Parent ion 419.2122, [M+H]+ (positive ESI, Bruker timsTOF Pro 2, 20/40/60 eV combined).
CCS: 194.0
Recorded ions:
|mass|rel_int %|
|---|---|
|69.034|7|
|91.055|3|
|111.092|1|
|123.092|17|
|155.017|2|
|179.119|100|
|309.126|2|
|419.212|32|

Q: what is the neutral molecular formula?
C21H30N4O3S
Structure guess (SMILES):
Cc1ccc(S(=O)(=O)N2CCN(C(=O)C(C)Cn3nc(C)c(C)c3C)CC2)cc1
